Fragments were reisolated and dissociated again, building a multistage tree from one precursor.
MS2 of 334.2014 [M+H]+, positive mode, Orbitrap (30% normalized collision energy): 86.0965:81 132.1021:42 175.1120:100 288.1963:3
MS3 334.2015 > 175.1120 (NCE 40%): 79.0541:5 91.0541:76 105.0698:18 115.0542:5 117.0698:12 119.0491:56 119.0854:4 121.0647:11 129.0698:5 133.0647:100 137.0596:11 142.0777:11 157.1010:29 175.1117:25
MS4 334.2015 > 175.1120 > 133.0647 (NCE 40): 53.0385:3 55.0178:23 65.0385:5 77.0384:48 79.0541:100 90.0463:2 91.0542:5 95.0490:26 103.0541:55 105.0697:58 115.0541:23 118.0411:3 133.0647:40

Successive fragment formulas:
C19H28NO4+ -(C7H13NO3)-> C12H15O+ -(C3H6)-> C9H9O+
1. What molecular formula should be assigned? C19H27NO4
2. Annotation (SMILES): CCC(C)C(NC(=O)Cc1ccc2c(c1)CCC(C)(C)O2)C(=O)O
